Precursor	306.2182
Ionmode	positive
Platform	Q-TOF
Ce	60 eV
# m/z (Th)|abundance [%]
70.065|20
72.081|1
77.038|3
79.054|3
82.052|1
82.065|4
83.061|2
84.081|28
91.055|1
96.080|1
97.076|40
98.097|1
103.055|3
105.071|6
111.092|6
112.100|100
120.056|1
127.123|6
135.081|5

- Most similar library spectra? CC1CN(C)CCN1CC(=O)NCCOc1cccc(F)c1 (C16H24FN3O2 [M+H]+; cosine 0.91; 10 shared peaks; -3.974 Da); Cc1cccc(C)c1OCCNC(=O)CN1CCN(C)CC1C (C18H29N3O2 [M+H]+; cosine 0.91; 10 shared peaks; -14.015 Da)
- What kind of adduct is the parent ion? [M+H]+
- MolecularFormula: C17H27N3O2
- Fragment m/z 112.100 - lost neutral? C11H16NO2
- Please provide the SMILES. COc1cccc(CCNC(=O)CN2CCN(C)CC2C)c1
